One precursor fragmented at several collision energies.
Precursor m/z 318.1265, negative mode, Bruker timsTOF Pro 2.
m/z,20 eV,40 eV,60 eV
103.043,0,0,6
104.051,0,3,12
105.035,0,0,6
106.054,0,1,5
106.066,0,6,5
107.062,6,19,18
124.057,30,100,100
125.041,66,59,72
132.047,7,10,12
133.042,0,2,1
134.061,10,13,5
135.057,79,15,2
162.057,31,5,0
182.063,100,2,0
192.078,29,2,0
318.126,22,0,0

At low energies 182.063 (C9H9FNO2-) dominates the spectrum; 124.057 (C7H7FN-) does so at high energies.
By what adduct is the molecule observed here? [M-H]-
List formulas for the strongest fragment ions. 182.063 C9H9FNO2-, 135.057 C7H7N2O-, 134.061 C8H8NO-, 125.041 C7H6FO-, 124.057 C7H7FN-, 107.062 C6H7N2-, 104.051 C7H6N-
MolecularFormula: C16H18FN3O3
Top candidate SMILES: Cc1ccc(F)c(OCC(=O)NC2(c3ncc[nH]3)CCOC2)c1
